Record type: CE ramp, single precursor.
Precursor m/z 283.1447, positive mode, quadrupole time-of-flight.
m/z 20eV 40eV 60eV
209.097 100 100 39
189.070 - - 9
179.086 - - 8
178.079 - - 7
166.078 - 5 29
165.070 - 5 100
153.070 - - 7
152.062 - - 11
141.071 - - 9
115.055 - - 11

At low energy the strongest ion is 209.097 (C15H13O+), but at high energy 165.070 (C13H9+) outgrows it.
ADDUCT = [M+H]+
FRAGMENTS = 209.097 C15H13O+, 166.078 C13H10+, 165.070 C13H9+, 152.062 C12H8+
FORMULA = C17H18N2O2
SMILES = CNC(=O)NCc1ccc(-c2ccc3c(c2)CCO3)cc1
